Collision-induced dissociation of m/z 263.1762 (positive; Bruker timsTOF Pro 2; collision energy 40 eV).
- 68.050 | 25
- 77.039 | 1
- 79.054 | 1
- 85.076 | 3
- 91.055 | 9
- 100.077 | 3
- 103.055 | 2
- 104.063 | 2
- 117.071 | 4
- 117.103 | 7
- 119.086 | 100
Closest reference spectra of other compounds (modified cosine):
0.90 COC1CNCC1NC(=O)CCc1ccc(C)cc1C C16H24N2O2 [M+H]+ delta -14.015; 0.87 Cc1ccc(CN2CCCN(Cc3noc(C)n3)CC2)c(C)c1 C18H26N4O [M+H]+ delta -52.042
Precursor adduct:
[M+H]+
Deduce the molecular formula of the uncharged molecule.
C15H22N2O2
Are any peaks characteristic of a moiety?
91.055 = benzyl/tropylium
Groups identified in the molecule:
amide, methoxy, secondary amine, benzene ring, pyrrolidine
Inferred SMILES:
COC1CNCC1NC(=O)Cc1cc(C)ccc1C
